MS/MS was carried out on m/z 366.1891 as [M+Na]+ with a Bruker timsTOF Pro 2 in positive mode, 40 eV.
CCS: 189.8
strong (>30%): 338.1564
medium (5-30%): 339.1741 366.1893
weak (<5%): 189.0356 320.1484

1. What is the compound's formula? C18H25N5O2
2. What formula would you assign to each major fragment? 338.1564 C16H21N5NaO2+, 320.1484 C16H19N5NaO+
3. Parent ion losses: C2H4 (ethylene) to 338.1564
4. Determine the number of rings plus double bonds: 9
5. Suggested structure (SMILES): Cn1cnnc1C1CC(O)C(CNC(=O)c2cc[nH]c2C2CCC2)C1
